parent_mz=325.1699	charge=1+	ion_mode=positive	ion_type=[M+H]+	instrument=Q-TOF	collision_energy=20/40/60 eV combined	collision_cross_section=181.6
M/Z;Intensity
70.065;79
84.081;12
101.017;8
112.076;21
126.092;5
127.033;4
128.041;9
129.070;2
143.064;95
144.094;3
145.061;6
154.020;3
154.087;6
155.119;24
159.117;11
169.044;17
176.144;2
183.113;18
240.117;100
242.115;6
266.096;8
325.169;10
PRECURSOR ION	C15H25N4O2S+
FORMULA	C15H24N4O2S
RDBE	6
GROUPS	amide; urea; pyrrolidine; thiazole
SMILES	CC(C)NC(=O)N1CCCC1C(=O)Nc1ncc(C(C)C)s1
NAME	(2S)-N1-(propan-2-yl)-N2-[5-(propan-2-yl)-1,3-thiazol-2-yl]pyrrolidine-1,2-dicarboxamide
